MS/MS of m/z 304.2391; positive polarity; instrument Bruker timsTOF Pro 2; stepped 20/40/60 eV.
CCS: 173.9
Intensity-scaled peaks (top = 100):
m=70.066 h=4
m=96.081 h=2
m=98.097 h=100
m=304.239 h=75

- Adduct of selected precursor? [M+H]+
- Composition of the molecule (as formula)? C18H29N3O
- SMILES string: CN1CCC(Nc2ccccc2NC(=O)CC(C)(C)C)CC1
